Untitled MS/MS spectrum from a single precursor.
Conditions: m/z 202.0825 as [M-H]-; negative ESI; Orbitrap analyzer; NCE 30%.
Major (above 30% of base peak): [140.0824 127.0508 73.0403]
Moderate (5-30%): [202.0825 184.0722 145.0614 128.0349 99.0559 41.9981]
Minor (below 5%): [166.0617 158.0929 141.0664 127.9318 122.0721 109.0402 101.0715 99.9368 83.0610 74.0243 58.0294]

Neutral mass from [M-H]-: 202.0825 + 1.0073 = 203.0898 Da.
Formula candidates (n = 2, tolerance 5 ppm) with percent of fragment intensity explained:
C8H14FN3S +2.6 ppm, 1%
C7H13N3O4 -4.1 ppm, 98%
Under C7H13N3O4, m/z 73.0403 reads as C2H5N2O-; under C8H14FN3S it has no valid formula.
Fragment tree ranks C7H13N3O4 first (-4.1 ppm, RDBE 3).
The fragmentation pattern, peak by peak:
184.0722 C7H10N3O3-, loss of water (H2O)
145.0614 C5H9N2O3-, loss of C2H3NO
140.0824 C6H10N3O-, loss of CH2O3
127.0508 C5H7N2O2-, loss of glycine (C2H5NO2)
73.0403 C2H5N2O-, loss of pyroglutamic acid (C5H7NO3)
Bond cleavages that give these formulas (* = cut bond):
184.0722 *C(=O)C(CCC(N)=O)NC(=O)CN
73.0403 *NC(=O)CN
Class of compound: Carboxylic acids and derivatives / Amino acids, peptides, and analogues
Answer: Glycyl-l-glutamine; C7H13N3O4; O=C(CN)NC(CCC(N)=O)C(=O)O
